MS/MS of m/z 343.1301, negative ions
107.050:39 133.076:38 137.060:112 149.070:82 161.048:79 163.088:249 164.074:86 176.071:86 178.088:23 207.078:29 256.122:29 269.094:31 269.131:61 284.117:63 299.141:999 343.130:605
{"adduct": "[M-H]-", "formula": "C18H20N2O5", "smiles": "COc1ccc(CN(C)C(=O)c2ccc(C(=O)O)c(C)n2)c(OC)c1", "instrument": "Bruker timsTOF Pro 2", "collision_energy": "20 eV", "ccs": "180.5"}
